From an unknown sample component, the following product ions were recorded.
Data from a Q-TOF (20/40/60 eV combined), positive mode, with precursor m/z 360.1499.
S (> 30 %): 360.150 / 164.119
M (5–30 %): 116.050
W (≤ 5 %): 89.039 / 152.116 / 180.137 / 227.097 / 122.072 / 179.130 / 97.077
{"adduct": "[M+H]+", "precursor_ion": "C17H22N5O2S+", "fragments": "164.119 C9H14N3+, 116.050 C8H6N+, 89.039 C7H5+", "formula": "C17H21N5O2S", "groups": "nitrile, sulfonamide, benzene ring", "smiles": "CC(C)c1nc2n(n1)CCCC2NS(=O)(=O)Cc1cccc(C#N)c1"}
